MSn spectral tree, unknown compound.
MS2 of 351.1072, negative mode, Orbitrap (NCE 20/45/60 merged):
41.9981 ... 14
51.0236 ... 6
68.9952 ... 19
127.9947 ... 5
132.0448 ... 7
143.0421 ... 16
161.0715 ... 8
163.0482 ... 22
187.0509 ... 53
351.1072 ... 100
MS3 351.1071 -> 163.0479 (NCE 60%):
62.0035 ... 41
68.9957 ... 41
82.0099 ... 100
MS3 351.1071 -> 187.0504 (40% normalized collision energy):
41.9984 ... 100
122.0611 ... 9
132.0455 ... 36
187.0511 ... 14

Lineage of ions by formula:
C16H14F3N4O2- -(C10H8N2O2)-> C6H6F3N2-
C16H14F3N4O2- -(C6H7F3N2)-> C10H7N2O2-
- What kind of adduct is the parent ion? [M-H]-
- Formula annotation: C16H15F3N4O2
- Inferred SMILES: Cc1nn(CC(F)(F)F)cc1C(=O)Nc1ccc2c(c1)C(=O)NCC2
